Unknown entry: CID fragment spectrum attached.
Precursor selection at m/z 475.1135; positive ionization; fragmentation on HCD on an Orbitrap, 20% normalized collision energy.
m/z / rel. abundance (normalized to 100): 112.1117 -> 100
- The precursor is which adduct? [M+H]+
- Monoisotopic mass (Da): 474.1067
- Identify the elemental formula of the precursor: C22H25BrFN4O2+
- Major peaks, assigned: 112.1117 C7H14N+
- Give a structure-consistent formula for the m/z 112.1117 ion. C7H14N+
- Which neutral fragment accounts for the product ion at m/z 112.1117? C15H11BrFN3O2
- What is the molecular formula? C22H24BrFN4O2
- Total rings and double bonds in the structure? 12
- Which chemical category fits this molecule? Organoheterocyclic compounds > Diazanaphthalenes > Benzodiazines
- Identify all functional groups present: methoxy; tertiary amine; aniline nitrogen; benzene ring; piperidine; pyrimidine; aryl fluoride
- Tentative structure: COc1cc2c(Nc3ccc(Br)cc3F)ncnc2cc1OCC1CCN(C)CC1
- Give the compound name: Vandetanib
